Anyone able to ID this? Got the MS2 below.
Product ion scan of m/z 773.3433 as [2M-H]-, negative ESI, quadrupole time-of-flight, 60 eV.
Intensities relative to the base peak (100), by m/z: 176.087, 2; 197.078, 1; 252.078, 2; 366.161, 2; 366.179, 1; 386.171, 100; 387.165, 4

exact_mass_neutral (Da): 387.1758. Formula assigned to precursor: C42H45F4N6O4-. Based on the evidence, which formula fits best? C21H23F2N3O2. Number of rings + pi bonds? 11. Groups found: amide, benzene ring, pyridine. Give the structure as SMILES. CC1(C(=O)NCc2ccc(C(=O)Nc3ccncc3)cc2)CCC(F)(F)CC1.
